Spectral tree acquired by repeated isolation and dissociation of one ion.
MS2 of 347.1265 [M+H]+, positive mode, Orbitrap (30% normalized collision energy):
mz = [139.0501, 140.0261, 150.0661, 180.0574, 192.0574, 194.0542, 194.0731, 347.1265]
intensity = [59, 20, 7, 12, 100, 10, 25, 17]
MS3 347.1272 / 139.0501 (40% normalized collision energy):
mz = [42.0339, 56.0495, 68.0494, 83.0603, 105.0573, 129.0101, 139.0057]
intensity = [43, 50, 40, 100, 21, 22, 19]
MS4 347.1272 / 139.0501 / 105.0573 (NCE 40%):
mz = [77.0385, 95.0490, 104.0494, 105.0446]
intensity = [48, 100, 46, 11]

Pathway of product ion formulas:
C17H20ClN4O2+, minus C11H13ClN2 gives C6H7N2O2+
{"formula": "C17H19ClN4O2", "smiles": "COc1nccc(C(=O)NCC2CCN(c3ccc(Cl)cc3)C2)n1"}
